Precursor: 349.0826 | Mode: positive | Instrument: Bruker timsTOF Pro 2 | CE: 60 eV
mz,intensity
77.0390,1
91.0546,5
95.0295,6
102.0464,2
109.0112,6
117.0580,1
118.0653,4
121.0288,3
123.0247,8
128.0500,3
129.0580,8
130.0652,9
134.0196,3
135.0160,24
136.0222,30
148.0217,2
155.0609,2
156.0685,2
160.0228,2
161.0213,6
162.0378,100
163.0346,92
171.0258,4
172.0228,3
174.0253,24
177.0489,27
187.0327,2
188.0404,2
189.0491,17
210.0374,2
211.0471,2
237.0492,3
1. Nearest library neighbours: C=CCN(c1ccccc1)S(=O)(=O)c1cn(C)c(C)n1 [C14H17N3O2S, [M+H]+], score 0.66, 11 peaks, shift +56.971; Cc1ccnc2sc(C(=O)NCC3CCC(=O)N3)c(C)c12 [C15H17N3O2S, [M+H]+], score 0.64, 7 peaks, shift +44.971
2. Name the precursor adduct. [M+H]+
3. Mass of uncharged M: 348.0744
4. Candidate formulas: C13H18Cl2N4O3 (-0.8 ppm), C17H14F2N2O2S (+2.6 ppm), C16H22ClFOS2 (-9.0 ppm), C12H19ClF2O7 (-9.8 ppm); 118 CHNOPSFCl formulas within 10 ppm
5. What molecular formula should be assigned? C17H14F2N2O2S
6. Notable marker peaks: 91.0546 = benzyl/tropylium
7. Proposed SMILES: CC(NC(=O)c1ccccc1OC(F)F)c1ccc2ncsc2c1
